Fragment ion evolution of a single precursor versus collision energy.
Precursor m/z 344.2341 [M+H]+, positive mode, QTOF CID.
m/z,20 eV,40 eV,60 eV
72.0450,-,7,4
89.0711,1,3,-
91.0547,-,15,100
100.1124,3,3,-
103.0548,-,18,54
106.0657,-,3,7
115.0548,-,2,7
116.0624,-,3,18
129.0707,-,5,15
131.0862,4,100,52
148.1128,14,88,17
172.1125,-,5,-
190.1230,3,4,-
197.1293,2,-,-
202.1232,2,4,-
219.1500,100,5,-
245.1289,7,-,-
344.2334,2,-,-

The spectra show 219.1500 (C13H19N2O+) as the strongest signal at low energy, with 91.0547 (C7H7+) taking its place at high energy.
{"formula": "C20H29N3O2", "smiles": "O=C(CCNC(=O)NC1CCCCC1)NCC1(c2ccccc2)CC1"}
